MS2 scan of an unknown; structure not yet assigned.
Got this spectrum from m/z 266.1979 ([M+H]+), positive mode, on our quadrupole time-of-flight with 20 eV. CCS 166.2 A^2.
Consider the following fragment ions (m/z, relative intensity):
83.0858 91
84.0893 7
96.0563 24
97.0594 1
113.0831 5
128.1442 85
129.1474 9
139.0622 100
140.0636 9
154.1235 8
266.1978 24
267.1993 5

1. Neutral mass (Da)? 265.1903
2. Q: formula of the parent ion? C13H24N5O+
3. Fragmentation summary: 139.0622 C5H7N4O+, 128.1442 C8H18N+, 83.0858 C6H11+
4. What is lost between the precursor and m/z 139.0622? C8H17N
5. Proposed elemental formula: C13H23N5O
6. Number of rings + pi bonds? 5
7. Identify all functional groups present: urea
8. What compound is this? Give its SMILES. CCN(C(=O)NCc1ncn(C)n1)C1CC(C)(C)C1
